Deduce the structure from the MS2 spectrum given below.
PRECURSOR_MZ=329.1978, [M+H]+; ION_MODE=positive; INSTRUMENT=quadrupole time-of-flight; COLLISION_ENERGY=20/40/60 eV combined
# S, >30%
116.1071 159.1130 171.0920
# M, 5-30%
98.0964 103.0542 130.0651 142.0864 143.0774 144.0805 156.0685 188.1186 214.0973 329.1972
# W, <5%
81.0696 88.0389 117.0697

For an [M+H]+ ion, the uncharged species has mass 329.1978 - 1.0073 = 328.1905 Da.
With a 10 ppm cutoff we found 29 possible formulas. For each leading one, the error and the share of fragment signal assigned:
C9H26FN8O2P +1.5 ppm, 90%
C15H25FN4O3 -1.7 ppm, 59%
C18H24N4O2 +1.8 ppm, 98%
C10H28N6O4S +3.8 ppm, 81%
Fragments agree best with C18H24N4O2, which has 9 rings plus double bonds and a +1.8 ppm error.
Interpretation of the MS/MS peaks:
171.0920 C11H11N2+, loss of C7H14N2O2
159.1130 C7H15N2O2+, loss of C11H10N2
156.0685 C10H8N2+, loss of C8H17N2O2
142.0864 C7H12NO2+, loss of C11H13N3
130.0651 C9H8N+, loss of C9H17N3O2
116.1071 C6H14NO+, loss of C12H11N3O
98.0964 C6H12N+, loss of C12H13N3O2
Possible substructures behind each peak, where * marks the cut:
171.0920 *C(C)c1cccc(-n2cccn2)c1
159.1130 *NC(=O)N1CCCC(CO)C1
156.0685 *C(*)c1cccc(-n2cccn2)c1
142.0864 *C(=O)N1CCCC(CO)C1
Answer: 3-(hydroxymethyl)-N-{1-[3-(1H-pyrazol-1-yl)phenyl]ethyl}piperidine-1-carboxamide; C18H24N4O2; CC(NC(=O)N1CCCC(CO)C1)c1cccc(-n2cccn2)c1
